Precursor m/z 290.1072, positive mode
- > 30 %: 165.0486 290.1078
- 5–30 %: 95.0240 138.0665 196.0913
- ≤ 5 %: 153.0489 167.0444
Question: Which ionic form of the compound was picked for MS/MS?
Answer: [M+H]+
Question: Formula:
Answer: C13H15N5OS
Question: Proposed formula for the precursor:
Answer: C13H16N5OS+
Question: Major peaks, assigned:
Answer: 196.0913 C9H14N3S+; 165.0486 C8H9N2S+; 138.0665 C6H8N3O+
Question: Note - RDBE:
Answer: 9
Question: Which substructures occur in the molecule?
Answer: amide; imidazole; pyrazole; thiazole
Question: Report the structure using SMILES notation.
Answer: Cc1cn2c(CN(C)C(=O)c3cc[nH]n3)c(C)nc2s1
Question: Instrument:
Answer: Bruker timsTOF Pro 2
Question: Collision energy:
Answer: 20 eV
Question: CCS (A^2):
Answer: 165.0
